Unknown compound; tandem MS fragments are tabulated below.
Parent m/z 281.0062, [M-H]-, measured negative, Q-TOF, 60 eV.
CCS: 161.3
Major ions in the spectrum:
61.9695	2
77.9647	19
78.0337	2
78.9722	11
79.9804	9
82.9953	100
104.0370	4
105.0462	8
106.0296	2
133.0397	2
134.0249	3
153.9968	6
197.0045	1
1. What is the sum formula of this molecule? C11H10N2O3S2
2. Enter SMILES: NS(=O)(=O)c1ccc(NC(=O)c2cccs2)cc1
